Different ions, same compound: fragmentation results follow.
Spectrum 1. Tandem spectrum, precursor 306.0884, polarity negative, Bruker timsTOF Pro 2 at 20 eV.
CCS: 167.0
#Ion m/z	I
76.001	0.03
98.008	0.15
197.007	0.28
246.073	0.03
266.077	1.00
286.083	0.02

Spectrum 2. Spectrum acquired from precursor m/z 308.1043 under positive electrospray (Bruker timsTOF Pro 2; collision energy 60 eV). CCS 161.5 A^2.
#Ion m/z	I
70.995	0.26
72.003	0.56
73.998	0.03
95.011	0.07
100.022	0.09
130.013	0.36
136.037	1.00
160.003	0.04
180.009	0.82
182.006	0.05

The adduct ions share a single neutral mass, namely 307.0957 from 306.0884 as [M-H]-; 307.0970 from 308.1043 as [M+H]+.
{"formula": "C12H16F3N3OS", "fragments": "from the [M-H]- precursor, 266.077 C12H13FN3OS-", "smiles": "CCC1(NC(=O)NC(c2nc(C)cs2)C(F)(F)F)CC1"}
